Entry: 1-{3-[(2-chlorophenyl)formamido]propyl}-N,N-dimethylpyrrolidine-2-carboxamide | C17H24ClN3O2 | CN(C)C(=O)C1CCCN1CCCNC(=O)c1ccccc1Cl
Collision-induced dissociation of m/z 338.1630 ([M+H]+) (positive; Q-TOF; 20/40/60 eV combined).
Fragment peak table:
Mz 111.0001 Int 74 C6H4Cl+
Mz 138.9955 Int 999 C7H4ClO+
Mz 168.0216 Int 35 C8H7ClNO+
Mz 196.0534 Int 683 C10H11ClNO+
Mz 265.1112 Int 530 C14H18ClN2O+
Mz 338.1641 Int 420 C17H25ClN3O2+
